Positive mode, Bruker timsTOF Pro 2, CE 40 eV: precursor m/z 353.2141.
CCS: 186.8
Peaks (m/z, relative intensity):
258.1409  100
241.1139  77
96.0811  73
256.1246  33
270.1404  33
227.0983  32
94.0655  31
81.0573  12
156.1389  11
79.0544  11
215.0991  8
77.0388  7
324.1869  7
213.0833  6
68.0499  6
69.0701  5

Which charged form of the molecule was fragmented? [M+H]+. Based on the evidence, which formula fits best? C21H25FN4. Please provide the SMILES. Fc1ccc(-c2ccnc(C3CCN(CC45CNCC4C5)CC3)n2)cc1.
